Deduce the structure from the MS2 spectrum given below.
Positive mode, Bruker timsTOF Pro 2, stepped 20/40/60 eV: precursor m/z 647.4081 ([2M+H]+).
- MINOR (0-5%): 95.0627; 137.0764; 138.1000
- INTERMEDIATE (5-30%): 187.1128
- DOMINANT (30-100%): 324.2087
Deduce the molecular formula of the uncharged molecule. C20H25N3O. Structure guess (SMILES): c12cc3c(cc1CCC2)OCCCC3NC1CCc2nccn2C1.
